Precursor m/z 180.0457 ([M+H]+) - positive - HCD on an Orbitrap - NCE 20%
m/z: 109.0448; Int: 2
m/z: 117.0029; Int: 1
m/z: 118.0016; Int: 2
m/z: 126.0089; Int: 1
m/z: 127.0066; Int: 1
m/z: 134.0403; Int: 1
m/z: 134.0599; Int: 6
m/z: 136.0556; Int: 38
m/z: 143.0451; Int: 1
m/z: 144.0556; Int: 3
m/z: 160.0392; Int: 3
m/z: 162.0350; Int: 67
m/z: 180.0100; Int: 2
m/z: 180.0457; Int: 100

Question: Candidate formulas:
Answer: C9H6FNO2 (+0.9 ppm)
Question: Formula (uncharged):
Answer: C9H6FNO2
Question: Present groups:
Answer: carboxylic acid; benzene ring; indole; aryl fluoride
Question: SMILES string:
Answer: O=C(O)c1c[nH]c2cccc(F)c12
Question: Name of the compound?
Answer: 4-FLUORO-1H-INDOLE-3-CARBOXYLIC ACID
